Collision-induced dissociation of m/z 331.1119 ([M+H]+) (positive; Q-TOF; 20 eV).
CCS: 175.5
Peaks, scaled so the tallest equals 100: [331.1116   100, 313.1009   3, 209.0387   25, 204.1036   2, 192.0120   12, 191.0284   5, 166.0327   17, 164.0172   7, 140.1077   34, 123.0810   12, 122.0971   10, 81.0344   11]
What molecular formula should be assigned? C17H18N2O3S. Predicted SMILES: s1cccc1-c1nc(CC(=O)NC(C)CCc2ccco2)co1.
